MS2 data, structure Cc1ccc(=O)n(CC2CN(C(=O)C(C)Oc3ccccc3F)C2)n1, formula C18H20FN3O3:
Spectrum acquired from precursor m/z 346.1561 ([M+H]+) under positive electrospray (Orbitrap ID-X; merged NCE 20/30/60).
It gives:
**above 30% of base peak** 163.0864 [C9H11N2O+] 346.1554 [C18H21FN3O3+]
**5-30%** 69.0569 [C4H7N+] 70.0649 [C4H8N+] 111.0550 [C5H7N2O+] 121.0757 [C7H9N2+] 125.0832 [C7H11NO+] 139.0551 [C8H8FO+] 149.0707 [C8H9N2O+] 162.0786 [C9H10N2O+] 235.1313 236.1080 [C13H15FNO2+]
